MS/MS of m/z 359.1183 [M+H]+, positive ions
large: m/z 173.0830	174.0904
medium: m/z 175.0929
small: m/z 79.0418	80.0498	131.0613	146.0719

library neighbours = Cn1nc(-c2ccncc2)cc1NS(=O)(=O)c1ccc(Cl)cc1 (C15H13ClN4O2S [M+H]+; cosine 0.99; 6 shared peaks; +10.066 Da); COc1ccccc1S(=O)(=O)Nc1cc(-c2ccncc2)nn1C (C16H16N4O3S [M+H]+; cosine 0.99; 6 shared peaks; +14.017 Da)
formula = C17H18N4O3S
fragments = 173.0830 C9H9N4+
smiles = COc1ccc(S(=O)(=O)Nc2cc(-c3ccncc3)nn2C)c(C)c1
instrument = Bruker timsTOF Pro 2
collision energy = 40 eV
ccs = 189.2
